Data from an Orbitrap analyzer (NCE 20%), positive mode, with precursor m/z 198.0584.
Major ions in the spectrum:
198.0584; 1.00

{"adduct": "[M+H]+", "formula": "C9H11NO2S"}
